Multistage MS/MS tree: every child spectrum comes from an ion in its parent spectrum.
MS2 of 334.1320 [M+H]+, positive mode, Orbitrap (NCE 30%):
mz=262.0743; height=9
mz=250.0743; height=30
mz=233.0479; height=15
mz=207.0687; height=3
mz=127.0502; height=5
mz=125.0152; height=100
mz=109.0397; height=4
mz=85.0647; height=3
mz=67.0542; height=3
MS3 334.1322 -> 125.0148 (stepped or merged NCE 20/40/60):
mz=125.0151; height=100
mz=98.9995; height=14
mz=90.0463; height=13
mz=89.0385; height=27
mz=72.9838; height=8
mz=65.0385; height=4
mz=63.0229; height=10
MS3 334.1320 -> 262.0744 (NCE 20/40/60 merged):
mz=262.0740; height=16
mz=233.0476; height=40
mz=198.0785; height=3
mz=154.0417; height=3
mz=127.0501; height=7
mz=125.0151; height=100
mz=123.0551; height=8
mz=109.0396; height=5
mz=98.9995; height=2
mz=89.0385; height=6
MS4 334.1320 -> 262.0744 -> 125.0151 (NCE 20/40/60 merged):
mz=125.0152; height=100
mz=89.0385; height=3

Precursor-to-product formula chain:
C17H21ClN3O2+ -(C10H15N3O2)-> C7H6Cl+
C17H21ClN3O2+ -(C4H8O)-> C13H13ClN3O+ -(C6H7N3O)-> C7H6Cl+
formula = C17H20ClN3O2
smiles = Cc1cc(C(=O)NCc2ccccc2Cl)n(C2CCOCC2)n1
